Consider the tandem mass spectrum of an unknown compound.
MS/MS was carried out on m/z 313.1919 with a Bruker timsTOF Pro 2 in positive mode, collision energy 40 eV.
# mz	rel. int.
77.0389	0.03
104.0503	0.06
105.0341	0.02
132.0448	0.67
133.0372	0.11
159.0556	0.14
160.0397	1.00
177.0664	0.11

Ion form [M+H]+; neutral M computed as 313.1919 - 1.0073 = 312.1846.
Elemental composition C19H24N2O2 (+2.7 ppm, RDBE 9), picked from 25 formulas within 10 ppm.
Breaking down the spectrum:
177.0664 C9H9N2O2+, loss of C10H16
160.0397 C9H6NO2+, loss of C10H19N
159.0556 C9H7N2O+, loss of C10H18O
132.0448 C8H6NO+, loss of C11H19NO
104.0503 C7H6N+, loss of C12H19NO2
77.0389 C6H5+, loss of C13H20N2O2; phenyl
Correct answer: O=C(Cc1noc2ccccc12)N(C1CCCC1)C1CCCC1 with formula C19H24N2O2
